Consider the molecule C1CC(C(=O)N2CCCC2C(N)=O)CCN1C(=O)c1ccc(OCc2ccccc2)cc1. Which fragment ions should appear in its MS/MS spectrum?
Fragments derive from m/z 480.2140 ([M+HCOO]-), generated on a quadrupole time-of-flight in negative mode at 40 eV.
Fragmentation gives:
92.0259	3
113.0726	100	C5H9N2O-
135.0323	6	C7H5NO2-
148.0404	3	C8H6NO2-
149.0473	3
229.0726	3
319.1476	2
320.1244	11
320.1336	4
337.1573	3	C20H21N2O3-
416.1965	25	C25H26N3O3-
434.2070	51	C25H28N3O4-
